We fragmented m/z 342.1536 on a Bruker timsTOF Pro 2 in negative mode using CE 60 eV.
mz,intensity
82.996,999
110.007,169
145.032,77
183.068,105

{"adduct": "[M-H]-", "formula": "C20H25NO2S", "smiles": "c1cc(C(NC(=O)C2CCOCC2)c2cccs2)ccc1CCC"}
